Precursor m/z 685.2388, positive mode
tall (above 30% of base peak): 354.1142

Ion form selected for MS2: [2M+Na]+
Anyone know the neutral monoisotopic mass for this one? 331.1245
Give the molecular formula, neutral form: C16H15F2N5O
MS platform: Bruker timsTOF Pro 2
Collision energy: 40 eV
Collision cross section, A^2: 281.5
